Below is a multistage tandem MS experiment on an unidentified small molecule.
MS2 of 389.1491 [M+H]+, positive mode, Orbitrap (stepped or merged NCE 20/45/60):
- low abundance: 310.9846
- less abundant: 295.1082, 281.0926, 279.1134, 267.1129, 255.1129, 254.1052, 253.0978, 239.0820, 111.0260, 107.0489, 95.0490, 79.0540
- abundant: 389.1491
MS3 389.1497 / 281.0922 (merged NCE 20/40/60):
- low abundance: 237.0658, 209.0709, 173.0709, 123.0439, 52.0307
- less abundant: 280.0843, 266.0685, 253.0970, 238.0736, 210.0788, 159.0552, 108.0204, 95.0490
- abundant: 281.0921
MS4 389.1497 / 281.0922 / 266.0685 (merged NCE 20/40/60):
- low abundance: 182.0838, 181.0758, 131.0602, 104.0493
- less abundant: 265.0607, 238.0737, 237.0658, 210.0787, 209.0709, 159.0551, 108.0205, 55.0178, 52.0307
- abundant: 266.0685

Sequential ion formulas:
C23H21N2O4+, minus C7H8O gives C16H13N2O3+, minus CH3 gives C15H10N2O3+
1. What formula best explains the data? C23H20N2O4
2. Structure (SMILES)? COc1ccc2oc(-c3cccc(NC(=O)COc4ccccc4)c3C)nc2c1
3. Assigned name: N-[3-(5-methoxy-1,3-benzoxazol-2-yl)-2-methylphenyl]-2-phenoxyacetamide
